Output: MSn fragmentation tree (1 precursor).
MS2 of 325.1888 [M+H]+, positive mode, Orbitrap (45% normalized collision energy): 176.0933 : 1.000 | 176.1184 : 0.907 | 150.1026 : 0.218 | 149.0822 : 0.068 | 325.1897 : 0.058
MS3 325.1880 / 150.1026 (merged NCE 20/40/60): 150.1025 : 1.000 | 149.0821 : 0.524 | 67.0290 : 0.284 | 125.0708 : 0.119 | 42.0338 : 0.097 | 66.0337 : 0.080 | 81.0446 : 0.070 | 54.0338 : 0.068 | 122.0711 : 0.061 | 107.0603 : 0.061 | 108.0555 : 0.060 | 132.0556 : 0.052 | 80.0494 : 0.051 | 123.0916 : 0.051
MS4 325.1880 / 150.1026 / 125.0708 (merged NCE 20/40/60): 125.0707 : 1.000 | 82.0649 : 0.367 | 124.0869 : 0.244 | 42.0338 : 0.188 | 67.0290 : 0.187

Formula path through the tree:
C16H21N8+, minus C8H9N5 gives C8H12N3+
formula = C16H20N8
smiles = Cc1cc(C)nc(N2CCN(c3ncnc4ncn(C)c34)CC2)n1
